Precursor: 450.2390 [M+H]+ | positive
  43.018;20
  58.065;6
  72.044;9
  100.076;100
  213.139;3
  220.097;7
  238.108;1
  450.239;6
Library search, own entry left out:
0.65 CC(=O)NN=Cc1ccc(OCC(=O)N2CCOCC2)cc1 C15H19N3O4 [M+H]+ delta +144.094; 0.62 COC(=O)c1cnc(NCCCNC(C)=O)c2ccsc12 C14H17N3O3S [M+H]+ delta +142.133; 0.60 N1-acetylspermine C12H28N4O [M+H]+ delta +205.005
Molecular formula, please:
C26H31N3O4
Best-matching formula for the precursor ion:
C26H32N3O4+
Which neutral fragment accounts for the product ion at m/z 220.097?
C14H18N2O
Suggested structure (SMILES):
CC(=O)NCCCOc1ccc(C(=O)N2CCC(N3C(=O)CCc4ccccc43)CC2)cc1
Instrument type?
Orbitrap ID-X, MSn scans merged into one pseudo-MS2
Energy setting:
stepped or merged NCE 20/30/40/60
